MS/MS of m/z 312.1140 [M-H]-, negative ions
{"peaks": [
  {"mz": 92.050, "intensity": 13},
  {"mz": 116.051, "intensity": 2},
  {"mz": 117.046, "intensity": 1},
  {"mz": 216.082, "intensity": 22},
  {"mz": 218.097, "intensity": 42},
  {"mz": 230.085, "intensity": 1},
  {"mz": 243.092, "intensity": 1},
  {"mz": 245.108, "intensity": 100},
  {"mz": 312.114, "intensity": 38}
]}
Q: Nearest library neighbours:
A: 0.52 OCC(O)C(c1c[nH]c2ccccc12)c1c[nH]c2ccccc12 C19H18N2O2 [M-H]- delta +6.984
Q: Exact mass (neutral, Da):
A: 313.1215
Q: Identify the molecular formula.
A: C20H15N3O
Q: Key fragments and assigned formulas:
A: 245.108 C17H13N2-, 216.082 C16H10N-
Q: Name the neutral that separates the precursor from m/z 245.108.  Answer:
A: C3HNO
Q: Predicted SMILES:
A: N#CCC(=O)c1nn(-c2ccccc2)c2c1CCc1ccccc1-2
Q: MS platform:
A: Orbitrap ID-X, MSn scans merged into one pseudo-MS2
Q: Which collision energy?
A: merged NCE 20/40/45/60
